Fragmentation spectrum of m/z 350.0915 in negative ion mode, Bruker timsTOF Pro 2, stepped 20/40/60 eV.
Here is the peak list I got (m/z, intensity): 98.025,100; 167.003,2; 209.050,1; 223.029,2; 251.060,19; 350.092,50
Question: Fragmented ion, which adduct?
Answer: [M-H]-
Question: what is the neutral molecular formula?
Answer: C16H18ClN3O4
Question: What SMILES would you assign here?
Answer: O=C(CC)Nc1ccc(Cl)c(NC(=O)CCN2C(=O)CCC2=O)c1
